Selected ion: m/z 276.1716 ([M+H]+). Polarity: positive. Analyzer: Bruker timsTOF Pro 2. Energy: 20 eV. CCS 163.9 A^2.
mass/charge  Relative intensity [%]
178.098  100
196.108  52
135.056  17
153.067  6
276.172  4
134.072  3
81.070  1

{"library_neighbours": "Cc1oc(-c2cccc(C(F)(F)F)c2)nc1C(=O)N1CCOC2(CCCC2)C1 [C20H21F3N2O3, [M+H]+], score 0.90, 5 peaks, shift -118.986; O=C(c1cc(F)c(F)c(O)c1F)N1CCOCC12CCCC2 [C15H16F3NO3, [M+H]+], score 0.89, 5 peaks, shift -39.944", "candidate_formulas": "C8H21N9S (+0.9 ppm), C15H21N3O2 (+3.4 ppm), C10H21F4N3O (+8.2 ppm); 10 CHNOPSFCl formulas within 10 ppm", "formula": "C15H21N3O2", "precursor_ion": "C15H22N3O2+", "fragments": "196.108 C9H14N3O2+, 178.098 C9H12N3O+, 135.056 C7H7N2O+", "rdbe": "7", "smiles": "O=C(c1n[nH]c2c1CCC2)N1CCOCC12CCCC2"}
